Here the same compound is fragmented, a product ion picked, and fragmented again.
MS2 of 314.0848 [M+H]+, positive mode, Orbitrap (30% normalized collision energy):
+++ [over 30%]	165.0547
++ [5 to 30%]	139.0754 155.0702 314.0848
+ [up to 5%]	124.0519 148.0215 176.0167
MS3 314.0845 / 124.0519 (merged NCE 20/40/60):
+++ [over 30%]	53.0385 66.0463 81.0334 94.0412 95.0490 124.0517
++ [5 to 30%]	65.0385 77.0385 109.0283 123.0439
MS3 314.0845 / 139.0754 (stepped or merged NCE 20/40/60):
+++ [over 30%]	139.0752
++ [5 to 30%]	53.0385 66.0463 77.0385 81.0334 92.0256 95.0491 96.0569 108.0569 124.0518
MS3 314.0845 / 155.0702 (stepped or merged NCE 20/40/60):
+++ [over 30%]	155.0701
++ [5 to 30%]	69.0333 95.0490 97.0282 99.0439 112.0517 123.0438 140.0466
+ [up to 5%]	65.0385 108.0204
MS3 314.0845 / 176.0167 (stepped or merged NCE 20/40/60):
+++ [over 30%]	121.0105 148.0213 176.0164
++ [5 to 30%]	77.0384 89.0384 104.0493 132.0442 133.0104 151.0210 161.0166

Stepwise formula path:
C17H16NO3S+, minus C10H8NOS gives C7H8O2+
C17H16NO3S+, minus C9H5NOS gives C8H11O2+
C17H16NO3S+, minus C8H10O2 gives C9H6NOS+
Formula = C17H15NO3S
Name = N-(1-benzothiophen-5-yl)-3,5-dimethoxybenzamide
Smiles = COc1cc(OC)cc(C(=O)Nc2ccc3sccc3c2)c1
